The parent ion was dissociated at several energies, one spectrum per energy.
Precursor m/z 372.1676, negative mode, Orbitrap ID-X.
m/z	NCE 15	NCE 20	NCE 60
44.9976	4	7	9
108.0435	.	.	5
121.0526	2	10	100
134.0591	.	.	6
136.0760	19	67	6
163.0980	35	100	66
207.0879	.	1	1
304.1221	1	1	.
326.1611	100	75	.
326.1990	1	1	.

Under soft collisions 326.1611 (C17H20N5O2-) leads; under hard collisions 121.0526 (C5H5N4-) leads.
1. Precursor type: [M+HCOO]-
2. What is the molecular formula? C17H21N5O2
3. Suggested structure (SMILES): COc1ccc(C)cc1NC(=O)Nc1cnc(N2CCCC2)nc1
